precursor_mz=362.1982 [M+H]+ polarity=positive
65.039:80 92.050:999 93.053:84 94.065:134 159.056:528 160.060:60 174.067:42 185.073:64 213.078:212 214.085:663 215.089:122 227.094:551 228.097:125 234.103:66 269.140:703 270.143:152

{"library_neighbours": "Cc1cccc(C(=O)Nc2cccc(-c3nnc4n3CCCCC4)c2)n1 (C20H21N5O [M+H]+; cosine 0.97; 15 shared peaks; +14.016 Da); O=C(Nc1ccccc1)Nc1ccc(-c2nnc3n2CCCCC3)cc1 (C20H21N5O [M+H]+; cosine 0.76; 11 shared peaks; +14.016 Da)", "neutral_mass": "361.1903", "candidate_formulas": "C18H32FNOS2 (0.0 ppm), C21H23N5O (+1.8 ppm), C13H24F5N5O (+2.3 ppm); 42 CHNOPSFCl formulas within 10 ppm", "formula": "C21H23N5O", "groups": "amide, benzene ring, pyridine", "smiles": "Cc1cccc(C(=O)Nc2cc(-c3nnc4n3CCCCC4)ccc2C)n1", "instrument": "Bruker timsTOF Pro 2", "collision_energy": "60 eV", "ccs": "193.7"}
